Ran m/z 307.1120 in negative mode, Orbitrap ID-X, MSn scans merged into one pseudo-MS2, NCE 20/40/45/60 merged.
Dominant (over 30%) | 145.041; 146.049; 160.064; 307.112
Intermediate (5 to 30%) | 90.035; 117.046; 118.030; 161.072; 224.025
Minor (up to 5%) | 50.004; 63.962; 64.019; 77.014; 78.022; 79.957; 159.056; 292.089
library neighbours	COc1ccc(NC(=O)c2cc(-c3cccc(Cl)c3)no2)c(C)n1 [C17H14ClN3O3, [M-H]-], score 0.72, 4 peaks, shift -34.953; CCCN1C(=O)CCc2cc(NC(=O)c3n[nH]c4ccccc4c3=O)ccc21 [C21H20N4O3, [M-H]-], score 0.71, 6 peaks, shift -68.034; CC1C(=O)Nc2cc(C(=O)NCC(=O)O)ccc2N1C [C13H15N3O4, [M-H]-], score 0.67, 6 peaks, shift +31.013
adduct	[M-H]-
formula	C15H20N2O3S
fragments	161.072 C9H9N2O-, 160.064 C9H8N2O-, 146.049 C8H6N2O-, 145.041 C8H5N2O-, 90.035 C6H4N-
rdbe	7
groups	lactam, aniline nitrogen, sulfonamide, benzene ring
smiles	CN1C(=O)Cc2cc(NS(=O)(=O)C3CCCCC3)ccc21
